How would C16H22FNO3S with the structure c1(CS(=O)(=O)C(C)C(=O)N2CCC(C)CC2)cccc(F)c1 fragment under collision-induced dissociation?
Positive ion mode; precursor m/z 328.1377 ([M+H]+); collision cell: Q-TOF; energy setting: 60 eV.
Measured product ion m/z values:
```
83.030 : 19.0
84.081 : 29.7 = C5H10N+
89.039 : 2.3
98.061 : 4.7 = C5H8NO+
98.097 : 14.8 = C6H12N+
100.112 : 2.7 = C6H14N+
109.045 : 100.0 = C7H6F+
112.076 : 2.2 = C6H10NO+
126.092 : 4.1 = C7H12NO+
140.108 : 19.9 = C8H14NO+
154.123 : 2.6 = C9H16NO+
```
Ion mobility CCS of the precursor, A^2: 165.4
